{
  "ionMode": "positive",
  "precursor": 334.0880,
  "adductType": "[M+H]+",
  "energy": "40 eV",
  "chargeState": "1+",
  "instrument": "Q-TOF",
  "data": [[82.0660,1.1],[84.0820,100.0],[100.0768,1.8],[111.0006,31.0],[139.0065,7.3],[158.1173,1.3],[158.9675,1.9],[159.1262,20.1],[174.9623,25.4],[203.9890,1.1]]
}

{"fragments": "174.9623 C6H4ClO2S+; 111.0006 C6H4Cl+; 84.0820 C5H10N+", "formula": "C14H20ClNO4S", "groups": "methoxy; sulfonamide; benzene ring; morpholine; aryl chloride", "smiles": "COCC1CN(S(=O)(=O)c2ccccc2Cl)CC(C)(C)O1", "name": "4-(2-chlorobenzenesulfonyl)-6-(methoxymethyl)-2,2-dimethylmorpholine"}
